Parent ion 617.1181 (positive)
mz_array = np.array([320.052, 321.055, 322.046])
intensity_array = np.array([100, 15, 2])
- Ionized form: [2M+Na]+
- Candidate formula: C14H13F2NO2S
- Key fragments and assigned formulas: 320.052 C14H13F2NNaO2S+
- What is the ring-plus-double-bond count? 8
- Instrument: Bruker timsTOF Pro 2
- Energy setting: 20 eV
- Collision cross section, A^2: 222.0
